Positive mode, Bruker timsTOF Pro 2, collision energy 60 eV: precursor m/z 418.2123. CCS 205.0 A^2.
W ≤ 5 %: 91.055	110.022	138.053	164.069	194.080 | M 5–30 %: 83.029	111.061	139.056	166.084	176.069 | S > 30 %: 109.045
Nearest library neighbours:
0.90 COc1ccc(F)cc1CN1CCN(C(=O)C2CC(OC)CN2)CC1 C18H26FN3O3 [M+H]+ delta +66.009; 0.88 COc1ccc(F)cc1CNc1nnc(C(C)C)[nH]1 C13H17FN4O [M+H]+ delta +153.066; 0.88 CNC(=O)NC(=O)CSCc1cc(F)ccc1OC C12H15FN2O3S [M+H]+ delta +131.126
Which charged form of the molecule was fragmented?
[M+H]+
What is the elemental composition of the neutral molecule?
C20H27F4N3O2
Key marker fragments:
109.045 = fluorobenzyl
Functional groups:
amide, methoxy, tertiary amine, benzene ring, piperidine, piperazine, trifluoromethyl
SMILES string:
Fc1ccc(OC)c(CN2CCN(C(=O)C3CCN(CC(F)(F)F)CC3)CC2)c1
